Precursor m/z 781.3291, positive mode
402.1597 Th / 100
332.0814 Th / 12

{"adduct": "[2M+Na]+", "formula": "C22H22FN3O2", "rdbe": "13", "instrument": "Bruker timsTOF Pro 2", "collision_energy": "60 eV", "ccs": "286.7"}
